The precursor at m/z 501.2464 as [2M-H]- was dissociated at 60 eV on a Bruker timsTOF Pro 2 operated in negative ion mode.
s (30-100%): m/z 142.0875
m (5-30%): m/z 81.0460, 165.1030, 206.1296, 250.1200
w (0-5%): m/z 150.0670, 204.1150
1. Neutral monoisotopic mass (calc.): 251.1270
2. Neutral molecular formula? C12H17N3O3
3. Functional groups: carboxylic acid; amide; piperidine; pyrazole
4. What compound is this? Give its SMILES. Cc1[nH]ncc1C(=O)N1CCC(C(=O)O)CC1C
5. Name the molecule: rac-(2R,4R)-2-methyl-1-(5-methyl-1H-pyrazole-4-carbonyl)piperidine-4-carboxylic acid
